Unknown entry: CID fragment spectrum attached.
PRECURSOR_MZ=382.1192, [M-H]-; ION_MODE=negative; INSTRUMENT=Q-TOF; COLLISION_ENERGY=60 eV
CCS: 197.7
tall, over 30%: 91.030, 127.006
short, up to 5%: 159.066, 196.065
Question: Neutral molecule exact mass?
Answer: 383.1261
Question: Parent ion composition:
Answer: C18H17ClN7O-
Question: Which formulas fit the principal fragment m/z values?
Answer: 159.066 C8H7N4-; 127.006 C5H4ClN2-; 91.030 C5H3N2-
Question: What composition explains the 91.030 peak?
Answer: C5H3N2-
Question: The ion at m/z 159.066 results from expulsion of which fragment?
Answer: C10H10ClN3O
Question: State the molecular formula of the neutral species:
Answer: C18H18ClN7O
Question: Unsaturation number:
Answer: 13
Question: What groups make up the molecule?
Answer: urea, pyridine, piperazine, pyrazole, aryl chloride
Question: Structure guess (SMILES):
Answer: O=C(Nc1ccc(-n2cccn2)nc1)N1CCN(c2ccncc2Cl)CC1
Question: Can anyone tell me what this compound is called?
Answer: 4-(3-chloropyridin-4-yl)-N-[6-(1H-pyrazol-1-yl)pyridin-3-yl]piperazine-1-carboxamide
